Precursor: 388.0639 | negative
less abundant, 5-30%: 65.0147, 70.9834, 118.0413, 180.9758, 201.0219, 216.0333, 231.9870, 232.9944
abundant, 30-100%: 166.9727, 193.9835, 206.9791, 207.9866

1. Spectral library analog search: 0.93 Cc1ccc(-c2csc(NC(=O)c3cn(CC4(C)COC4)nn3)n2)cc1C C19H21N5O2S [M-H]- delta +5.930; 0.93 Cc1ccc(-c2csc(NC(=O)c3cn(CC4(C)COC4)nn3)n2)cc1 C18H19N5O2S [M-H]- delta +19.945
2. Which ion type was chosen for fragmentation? [M-H]-
3. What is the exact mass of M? 389.0713
4. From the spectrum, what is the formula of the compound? C17H16ClN5O2S
5. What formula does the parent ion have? C17H15ClN5O2S-
6. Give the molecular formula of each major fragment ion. 206.9791 C9H4ClN2S-; 193.9835 C9H5ClNS-; 65.0147 C3HN2-
7. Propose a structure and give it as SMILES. CC1(Cn2cc(C(=O)Nc3nc(-c4ccc(Cl)cc4)cs3)nn2)COC1
8. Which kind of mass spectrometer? Bruker timsTOF Pro 2
9. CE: 60 eV
10. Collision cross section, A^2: 203.9
